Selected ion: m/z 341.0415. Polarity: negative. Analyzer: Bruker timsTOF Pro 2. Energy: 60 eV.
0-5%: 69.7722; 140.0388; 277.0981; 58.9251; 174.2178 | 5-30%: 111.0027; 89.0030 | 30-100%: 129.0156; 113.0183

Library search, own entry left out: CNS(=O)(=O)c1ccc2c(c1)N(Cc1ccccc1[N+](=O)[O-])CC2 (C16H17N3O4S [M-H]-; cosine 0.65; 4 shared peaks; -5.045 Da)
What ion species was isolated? [M-H]-
Give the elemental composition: C14H12F2N2O4S
Main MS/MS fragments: 129.0156 C6H3F2O-, 113.0183 C4H5N2S-, 111.0027 C4H3N2S-, 89.0030 C6HO-
Proposed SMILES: CC(Oc1ccc(F)c(F)c1)C(=O)NCc1nc(C(=O)O)cs1
